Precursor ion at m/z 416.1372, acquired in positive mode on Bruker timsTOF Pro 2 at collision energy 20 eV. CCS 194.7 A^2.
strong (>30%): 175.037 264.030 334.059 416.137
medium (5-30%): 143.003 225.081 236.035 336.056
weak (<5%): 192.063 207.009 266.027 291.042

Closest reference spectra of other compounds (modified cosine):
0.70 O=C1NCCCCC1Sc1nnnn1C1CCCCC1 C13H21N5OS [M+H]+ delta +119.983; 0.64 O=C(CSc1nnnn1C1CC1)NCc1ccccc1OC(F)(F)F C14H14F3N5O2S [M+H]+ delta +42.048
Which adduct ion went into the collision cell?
[M+H]+
Formula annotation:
C17H20F3N5O2S
Annotation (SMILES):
O=C(CSc1nnnn1C1CCCCC1)NCc1ccccc1OC(F)(F)F
Proper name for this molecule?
2-[(1-cyclohexyl-1H-1,2,3,4-tetrazol-5-yl)sulfanyl]-N-{[2-(trifluoromethoxy)phenyl]methyl}acetamide
